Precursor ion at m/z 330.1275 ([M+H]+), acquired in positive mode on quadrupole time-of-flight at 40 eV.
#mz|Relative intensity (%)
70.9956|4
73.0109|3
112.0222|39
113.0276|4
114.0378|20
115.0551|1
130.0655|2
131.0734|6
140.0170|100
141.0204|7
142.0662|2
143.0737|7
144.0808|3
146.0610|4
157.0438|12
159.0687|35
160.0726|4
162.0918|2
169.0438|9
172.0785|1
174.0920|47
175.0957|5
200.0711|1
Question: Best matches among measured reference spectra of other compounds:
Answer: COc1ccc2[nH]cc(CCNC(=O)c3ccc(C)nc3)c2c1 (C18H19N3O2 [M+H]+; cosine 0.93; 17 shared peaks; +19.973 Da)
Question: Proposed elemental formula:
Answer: C17H19N3O2S
Question: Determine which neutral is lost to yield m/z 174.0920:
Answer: C6H8N2OS
Question: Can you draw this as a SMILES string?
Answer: COc1ccc2[nH]cc(CCNC(=O)c3sc(C)nc3C)c2c1
